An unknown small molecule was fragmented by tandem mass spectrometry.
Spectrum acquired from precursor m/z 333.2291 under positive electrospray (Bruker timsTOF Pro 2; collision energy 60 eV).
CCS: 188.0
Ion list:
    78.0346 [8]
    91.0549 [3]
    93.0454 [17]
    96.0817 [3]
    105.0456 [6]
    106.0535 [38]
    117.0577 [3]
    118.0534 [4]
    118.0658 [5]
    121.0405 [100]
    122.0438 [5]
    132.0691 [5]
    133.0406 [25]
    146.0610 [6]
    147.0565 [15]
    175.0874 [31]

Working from [M+H]+: M = 333.2291 - 1.0073 = 332.2218 Da.
Neutral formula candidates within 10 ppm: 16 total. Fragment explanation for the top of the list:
C18H28N4O2 +1.8 ppm, 98%
C13H29ClN8 +4.4 ppm, 66%
C14H24N10 +9.9 ppm, 45%
Given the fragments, C18H28N4O2 is the most plausible formula (+1.8 ppm; RDBE 7).
Identify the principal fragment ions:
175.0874 C10H11N2O+, loss of C8H18N2O
147.0565 C8H7N2O+, loss of C10H22N2O
133.0406 C7H5N2O+, loss of C11H24N2O
121.0405 C6H5N2O+, loss of C12H24N2O
106.0535 C6H6N2+, loss of C12H23N2O2
93.0454 C5H5N2+, loss of C13H24N2O2
78.0346 C5H4N+, loss of C13H25N3O2
Fragment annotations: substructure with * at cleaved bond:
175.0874 *C(=O)c1ccc(NCC2CC2)nc1
147.0565 *CN(C)C(=O)c1ccc(*)nc1
121.0405 *Nc1ccc(C(*)=O)cn1
106.0535 *CNc1ccc(*)cn1
It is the C18H28N4O2 compound drawn as COC1CC(CN(C)C(=O)c2ccc(NCC3CC3)nc2)N(C)C1.
